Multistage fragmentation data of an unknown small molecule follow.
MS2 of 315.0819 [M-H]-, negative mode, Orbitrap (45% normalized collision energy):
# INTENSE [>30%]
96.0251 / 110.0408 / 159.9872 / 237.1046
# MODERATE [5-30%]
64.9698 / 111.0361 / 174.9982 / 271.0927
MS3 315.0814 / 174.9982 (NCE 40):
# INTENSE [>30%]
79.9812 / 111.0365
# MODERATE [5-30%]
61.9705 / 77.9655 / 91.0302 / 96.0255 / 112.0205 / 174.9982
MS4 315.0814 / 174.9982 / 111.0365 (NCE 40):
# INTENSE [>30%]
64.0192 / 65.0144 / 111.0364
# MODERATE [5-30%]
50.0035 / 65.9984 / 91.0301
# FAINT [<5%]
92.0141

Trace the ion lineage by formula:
C13H16FN2O4S-, minus C8H12O2 gives C5H4FN2O2S-
1. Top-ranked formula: C13H17FN2O4S
2. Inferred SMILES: C1CC(CC)(C(=O)O)CCN1S(=O)(=O)c1cncc(F)c1
